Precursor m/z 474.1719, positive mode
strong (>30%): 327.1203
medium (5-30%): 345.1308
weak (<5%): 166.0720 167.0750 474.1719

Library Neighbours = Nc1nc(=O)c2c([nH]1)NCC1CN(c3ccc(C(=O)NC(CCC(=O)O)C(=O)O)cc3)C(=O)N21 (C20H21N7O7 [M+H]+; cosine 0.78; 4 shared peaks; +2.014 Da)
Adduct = [M+H]+
Candidate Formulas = C15H29ClF5N5O2S (-0.9 ppm), C20H23N7O7 (-2.7 ppm), C23H24F5NO4 (+4.4 ppm), C15H32ClF3N3O6P (-4.9 ppm); 128 CHNOPSFCl formulas within 5 ppm
Formula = C20H23N7O7
Fragments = 345.1308 C15H17N6O4+; 327.1203 C15H15N6O3+; 166.0720 C6H8N5O+
Neutral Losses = C5H7NO3 (pyroglutamic acid) to 345.1308
Np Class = Alkaloids / Pseudoalkaloids
Smiles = Nc1nc(=O)c2c([nH]1)NCC(CNc1ccc(C(=O)NC(CCC(=O)O)C(=O)O)cc1)N2C=O
Name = Calcium levofolinate
Main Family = Hominidae
Instrument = Orbitrap ID-X
Collision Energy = 20% (normalized)
